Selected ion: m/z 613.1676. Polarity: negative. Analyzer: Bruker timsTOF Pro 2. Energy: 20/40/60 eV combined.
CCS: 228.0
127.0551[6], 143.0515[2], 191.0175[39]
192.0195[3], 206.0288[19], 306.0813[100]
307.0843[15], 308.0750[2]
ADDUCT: [2M-H]-
NEUTRAL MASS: 307.0878
FORMULA: C15H17NO4S
PRECURSOR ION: C30H33N2O8S2-
SMILES: CC(C)C(NS(=O)(=O)c1ccc2ccccc2c1)C(=O)O
